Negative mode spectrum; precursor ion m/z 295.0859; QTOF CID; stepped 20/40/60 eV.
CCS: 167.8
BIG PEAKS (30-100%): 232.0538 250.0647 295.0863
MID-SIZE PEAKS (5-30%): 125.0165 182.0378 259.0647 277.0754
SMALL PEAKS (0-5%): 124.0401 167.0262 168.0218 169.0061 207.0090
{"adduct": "[M-H]-", "neutral_mass": "296.0928", "precursor_ion": "C14H16ClN2O3-", "fragments": "259.0647 C14H12ClN2O-, 250.0647 C13H13ClNO2-, 232.0538 C13H11ClNO-", "neutral_losses": "H4O2 (two waters) to 259.0647; CH3NO (formamide (or NH3 + CO)) to 250.0647", "formula": "C14H17ClN2O3", "rdbe": "7", "groups": "amide, alcohol, benzene ring, piperidine, aryl chloride", "smiles": "Cc1cc(C(=O)N2CCCC(O)(C(N)=O)C2)ccc1Cl"}
